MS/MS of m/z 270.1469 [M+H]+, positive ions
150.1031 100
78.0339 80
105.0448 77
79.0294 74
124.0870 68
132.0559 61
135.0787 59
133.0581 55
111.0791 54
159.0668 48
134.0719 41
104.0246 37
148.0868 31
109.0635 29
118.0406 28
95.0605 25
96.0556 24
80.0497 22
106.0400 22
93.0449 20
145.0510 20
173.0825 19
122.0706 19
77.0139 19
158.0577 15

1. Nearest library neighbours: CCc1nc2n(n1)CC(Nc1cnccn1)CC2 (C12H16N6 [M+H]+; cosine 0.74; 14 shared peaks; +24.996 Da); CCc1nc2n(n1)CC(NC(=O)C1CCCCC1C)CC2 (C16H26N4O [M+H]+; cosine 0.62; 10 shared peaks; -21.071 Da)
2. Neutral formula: C13H15N7
3. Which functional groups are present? nitrile
4. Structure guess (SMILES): c1(NC2CCc3nc(CC)nn3C2)nccnc1C#N
5. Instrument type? Bruker timsTOF Pro 2
6. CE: 60 eV
7. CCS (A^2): 163.9
